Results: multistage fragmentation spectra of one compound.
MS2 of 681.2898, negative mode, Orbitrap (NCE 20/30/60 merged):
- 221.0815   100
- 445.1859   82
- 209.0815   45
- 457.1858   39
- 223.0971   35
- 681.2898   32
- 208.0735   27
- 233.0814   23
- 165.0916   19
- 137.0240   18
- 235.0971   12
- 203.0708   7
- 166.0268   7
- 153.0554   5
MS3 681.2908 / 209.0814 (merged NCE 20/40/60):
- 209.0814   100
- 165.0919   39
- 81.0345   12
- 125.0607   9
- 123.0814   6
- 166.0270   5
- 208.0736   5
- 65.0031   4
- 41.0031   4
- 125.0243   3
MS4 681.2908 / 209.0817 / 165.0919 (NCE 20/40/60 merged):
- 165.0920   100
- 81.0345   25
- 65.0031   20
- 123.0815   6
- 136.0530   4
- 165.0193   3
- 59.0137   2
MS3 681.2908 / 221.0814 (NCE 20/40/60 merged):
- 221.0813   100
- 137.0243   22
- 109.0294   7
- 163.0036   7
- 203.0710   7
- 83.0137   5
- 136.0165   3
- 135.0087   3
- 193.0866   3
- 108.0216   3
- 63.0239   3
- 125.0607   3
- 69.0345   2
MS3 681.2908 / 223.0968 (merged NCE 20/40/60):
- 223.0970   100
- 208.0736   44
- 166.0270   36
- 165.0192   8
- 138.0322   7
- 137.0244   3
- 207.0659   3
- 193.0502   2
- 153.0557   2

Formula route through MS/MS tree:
C37H45O12-, minus C26H32O8 gives C11H13O4-, minus CO2 gives C10H13O2-
C37H45O12-, minus C25H32O8 gives C12H13O4-
C37H45O12-, minus C25H30O8 gives C12H15O4-
Q: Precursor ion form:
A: [M-H]-
Q: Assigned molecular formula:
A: C37H46O12
Q: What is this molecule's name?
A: Agrimol B
Q: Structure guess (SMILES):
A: CCCC(=O)c1c(O)c(Cc2c(O)c(Cc3c(O)c(C)c(OC)c(C(=O)CCC)c3O)c(O)c(C(=O)C(C)CC)c2O)c(O)c(C)c1OC
